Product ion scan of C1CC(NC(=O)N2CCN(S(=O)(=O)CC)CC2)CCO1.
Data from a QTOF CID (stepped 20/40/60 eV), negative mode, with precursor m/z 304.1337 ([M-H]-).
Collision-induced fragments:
177.0707 [1000] 149.0377 [99] 85.0776 [92] 108.0124 [90] 304.1346 [42]
